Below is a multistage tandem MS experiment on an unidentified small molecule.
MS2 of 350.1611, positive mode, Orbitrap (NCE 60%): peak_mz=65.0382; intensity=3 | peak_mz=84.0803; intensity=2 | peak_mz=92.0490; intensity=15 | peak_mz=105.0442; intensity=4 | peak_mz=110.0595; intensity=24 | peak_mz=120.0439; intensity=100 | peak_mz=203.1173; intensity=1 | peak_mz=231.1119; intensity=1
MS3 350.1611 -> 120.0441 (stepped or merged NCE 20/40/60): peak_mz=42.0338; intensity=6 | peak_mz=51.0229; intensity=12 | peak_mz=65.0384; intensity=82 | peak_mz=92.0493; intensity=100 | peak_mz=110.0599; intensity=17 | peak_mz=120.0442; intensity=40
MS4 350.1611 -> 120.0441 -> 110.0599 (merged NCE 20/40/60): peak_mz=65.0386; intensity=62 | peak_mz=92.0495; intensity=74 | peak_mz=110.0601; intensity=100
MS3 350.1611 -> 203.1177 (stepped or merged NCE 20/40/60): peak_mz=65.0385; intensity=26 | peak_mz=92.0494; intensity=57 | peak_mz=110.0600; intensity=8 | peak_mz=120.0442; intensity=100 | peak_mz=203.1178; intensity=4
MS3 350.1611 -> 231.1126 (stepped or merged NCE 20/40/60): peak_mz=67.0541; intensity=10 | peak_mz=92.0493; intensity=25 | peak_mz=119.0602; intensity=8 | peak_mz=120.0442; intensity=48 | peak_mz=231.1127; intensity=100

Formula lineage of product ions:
C19H20N5O2+ -(C12H14N4O)-> C7H6NO+
C19H20N5O2+ -(C7H5N3O)-> C12H15N2O+
Adduct: [M+H]+
Formula: C19H19N5O2
Smiles: Cc1ccc(C(=O)N2CCCCC2c2nc(-c3cccnc3)no2)cn1
